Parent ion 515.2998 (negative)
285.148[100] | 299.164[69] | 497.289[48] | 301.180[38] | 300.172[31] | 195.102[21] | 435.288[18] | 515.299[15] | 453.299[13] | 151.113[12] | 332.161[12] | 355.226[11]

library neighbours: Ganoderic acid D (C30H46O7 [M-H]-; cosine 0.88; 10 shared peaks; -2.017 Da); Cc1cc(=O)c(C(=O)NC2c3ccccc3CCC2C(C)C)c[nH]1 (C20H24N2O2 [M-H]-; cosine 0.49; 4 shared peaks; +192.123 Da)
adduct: [M-H]-
formula: C30H44O7
neutral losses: H2O (water) to 497.289
class: Prenol lipids / Triterpenoids
np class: Terpenoids / Triterpenoids
groups: carboxylic acid; ketone; alcohol; steroid-type tetracycle
name: Ganoderic acid A
smiles: CC(CC(=O)CC(C)C1CC(O)C2(C)C3=C(C(=O)CC12C)C1(C)CCC(=O)C(C)(C)C1CC3O)C(=O)O
reported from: Ganoderma lucidum, Ganoderma sinense
instrument: Orbitrap ID-X
collision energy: NCE 45
